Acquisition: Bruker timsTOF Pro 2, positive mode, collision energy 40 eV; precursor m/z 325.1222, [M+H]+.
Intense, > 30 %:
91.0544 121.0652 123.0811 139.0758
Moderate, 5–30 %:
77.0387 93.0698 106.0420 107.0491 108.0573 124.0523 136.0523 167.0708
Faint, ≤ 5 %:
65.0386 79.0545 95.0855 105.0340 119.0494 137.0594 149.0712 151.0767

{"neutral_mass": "324.1144", "fragments": "139.0758 C8H11O2+, 123.0811 C8H11O+, 121.0652 C8H9O+, 108.0573 C7H8O+, 106.0420 C7H6O+, 93.0698 C7H9+, 91.0544 C7H7+, 77.0387 C6H5+", "diagnostic_ions": "77.0387 = phenyl", "formula": "C15H20N2O4S", "rdbe": "7", "groups": "methoxy; benzene ring; imidazole", "smiles": "COc1cc(S(=O)(=O)n2ccnc2C(C)C)c(OC)cc1C"}
